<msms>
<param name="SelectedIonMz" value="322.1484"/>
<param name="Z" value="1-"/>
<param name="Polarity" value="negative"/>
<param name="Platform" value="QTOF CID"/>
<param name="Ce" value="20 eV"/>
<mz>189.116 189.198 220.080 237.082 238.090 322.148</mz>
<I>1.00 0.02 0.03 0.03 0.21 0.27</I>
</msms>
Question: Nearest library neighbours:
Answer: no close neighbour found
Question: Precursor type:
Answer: [M-H]-
Question: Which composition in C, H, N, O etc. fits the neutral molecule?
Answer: C17H25NO3S
Question: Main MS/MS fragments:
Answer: 238.090 C12H16NO2S-; 189.116 C12H15NO-
Question: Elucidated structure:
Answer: CC(C)(C)C(=O)Nc1cccc(CS(=O)C2CCOCC2)c1
